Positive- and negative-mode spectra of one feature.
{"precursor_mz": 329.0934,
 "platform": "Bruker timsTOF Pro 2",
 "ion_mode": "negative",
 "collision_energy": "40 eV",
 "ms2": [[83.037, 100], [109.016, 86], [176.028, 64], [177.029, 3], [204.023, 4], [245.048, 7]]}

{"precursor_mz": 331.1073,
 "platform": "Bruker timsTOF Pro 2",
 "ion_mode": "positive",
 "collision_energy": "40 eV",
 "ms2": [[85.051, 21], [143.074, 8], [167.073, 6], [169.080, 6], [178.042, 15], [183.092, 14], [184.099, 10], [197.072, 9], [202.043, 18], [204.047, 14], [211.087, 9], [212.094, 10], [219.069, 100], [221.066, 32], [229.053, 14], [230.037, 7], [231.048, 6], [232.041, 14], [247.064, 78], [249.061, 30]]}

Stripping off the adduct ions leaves 330.1007 from 329.0934 as [M-H]-; 330.1000 from 331.1073 as [M+H]+.
Assigned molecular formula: C15H15ClN6O. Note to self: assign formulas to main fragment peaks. from the [M+H]+ precursor, 247.064 C13H12ClN2O+, 219.069 C12H12ClN2+, 202.043 C12H9ClN+, 183.092 C12H11N2+, 85.051 C2H5N4+. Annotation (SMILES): c1cc(Cl)ccc1-n1nc(C)c(CC(=O)Nc2nnc[nH]2)c1C.
